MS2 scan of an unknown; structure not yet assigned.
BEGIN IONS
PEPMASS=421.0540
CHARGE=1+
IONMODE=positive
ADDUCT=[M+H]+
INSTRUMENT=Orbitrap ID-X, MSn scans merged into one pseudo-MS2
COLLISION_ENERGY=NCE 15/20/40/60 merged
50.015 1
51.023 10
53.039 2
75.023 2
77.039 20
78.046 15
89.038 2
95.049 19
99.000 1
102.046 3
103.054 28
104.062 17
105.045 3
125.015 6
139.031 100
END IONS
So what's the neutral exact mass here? 420.0466. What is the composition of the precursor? C20H19Cl2N2O2S+. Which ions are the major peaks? 139.031 C8H8Cl+; 104.062 C8H8+; 103.054 C8H7+; 78.046 C6H6+; 77.039 C6H5+. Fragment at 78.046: C6H6+. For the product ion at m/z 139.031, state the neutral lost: C12H11ClN2O2S. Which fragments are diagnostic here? 125.015 = chlorobenzyl, 77.039 = phenyl. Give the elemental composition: C20H18Cl2N2O2S. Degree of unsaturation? 12. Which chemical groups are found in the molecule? tertiary amine; nitro; benzene ring; thiophene; aryl chloride. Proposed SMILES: Cc1cc(Cl)ccc1CN(Cc1ccc(Cl)cc1)Cc1ccc([N+](=O)[O-])s1.
